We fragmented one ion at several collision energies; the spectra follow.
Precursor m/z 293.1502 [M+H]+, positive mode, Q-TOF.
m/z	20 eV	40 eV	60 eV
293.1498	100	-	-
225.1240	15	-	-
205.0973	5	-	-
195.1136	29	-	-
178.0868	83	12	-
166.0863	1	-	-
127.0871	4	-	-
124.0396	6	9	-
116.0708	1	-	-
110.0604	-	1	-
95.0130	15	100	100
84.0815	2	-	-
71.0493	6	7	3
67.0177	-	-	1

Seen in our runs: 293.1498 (C15H21N2O4+) tops the low-energy scan, 95.0130 (C5H3O2+) tops the high-energy scan.
MS2 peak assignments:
225.1240 C11H17N2O3+, 195.1136 C10H15N2O2+, 178.0868 C10H12NO2+, 95.0130 C5H3O2+
Candidate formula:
C15H20N2O4
What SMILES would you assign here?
N(C(=O)C1CCCO1)C1CCN(C(=O)c2ccco2)CC1
Proper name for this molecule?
N-[1-(furan-2-carbonyl)piperidin-4-yl]oxolane-2-carboxamide
